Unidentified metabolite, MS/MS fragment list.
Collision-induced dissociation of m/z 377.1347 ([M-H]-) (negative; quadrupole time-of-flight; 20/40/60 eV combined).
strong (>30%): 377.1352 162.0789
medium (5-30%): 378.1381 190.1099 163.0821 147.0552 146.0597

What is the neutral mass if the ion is [M-H]-? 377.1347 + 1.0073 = 378.1420 Da.
Taking C17H17F3N6O from the 124 candidates at 10 ppm (+1.0 ppm error, RDBE 11).
Here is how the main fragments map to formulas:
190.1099 C9H12N5-, loss of C8H4F3NO
162.0789 C7H8N5-, loss of C10H8F3NO
146.0597 C9H8NO-, loss of C8H8F3N5
Result: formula C17H17F3N6O, SMILES CC(C(=O)Nc1ccccc1C(F)(F)F)n1cnc2c(N(C)C)ncnc21
